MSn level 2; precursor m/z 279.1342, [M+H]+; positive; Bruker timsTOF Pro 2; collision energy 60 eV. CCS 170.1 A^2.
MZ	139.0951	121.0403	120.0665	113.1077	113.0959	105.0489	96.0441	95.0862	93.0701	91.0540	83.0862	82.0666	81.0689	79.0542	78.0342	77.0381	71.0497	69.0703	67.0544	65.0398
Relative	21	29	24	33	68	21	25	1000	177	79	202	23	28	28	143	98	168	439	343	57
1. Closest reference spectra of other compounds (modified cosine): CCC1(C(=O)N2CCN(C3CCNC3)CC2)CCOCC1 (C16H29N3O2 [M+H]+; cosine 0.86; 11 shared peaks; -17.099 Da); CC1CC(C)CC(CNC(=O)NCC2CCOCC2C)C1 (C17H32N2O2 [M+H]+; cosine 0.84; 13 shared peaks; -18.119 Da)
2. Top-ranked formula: C14H18N2O4
3. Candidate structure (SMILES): c1(C(=O)NC(C)C2CCOCC2)ccc(C(=O)O)nc1
4. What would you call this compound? 5-{[1-(oxan-4-yl)ethyl]carbamoyl}pyridine-2-carboxylic acid
